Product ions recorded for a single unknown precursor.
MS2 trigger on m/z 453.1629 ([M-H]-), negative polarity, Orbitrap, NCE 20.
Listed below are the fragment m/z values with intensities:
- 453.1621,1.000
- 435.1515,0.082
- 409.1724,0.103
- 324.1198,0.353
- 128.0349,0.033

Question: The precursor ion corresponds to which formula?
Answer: C20H21N8O5-
Question: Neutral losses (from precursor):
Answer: H2O (water) to 435.1515, CO2 (carbon dioxide) to 409.1724
Question: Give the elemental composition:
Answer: C20H22N8O5
Question: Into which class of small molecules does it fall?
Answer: Carboxylic acids and derivatives / Amino acids, peptides, and analogues
Question: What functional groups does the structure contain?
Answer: carboxylic acid; amide; aniline nitrogen; benzene ring; pyrimidine
Question: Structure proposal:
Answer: CN(Cc1cnc2nc(N)nc(N)c2n1)c1ccc(C(=O)NC(CCC(=O)O)C(=O)O)cc1
Question: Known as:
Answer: methotrexate
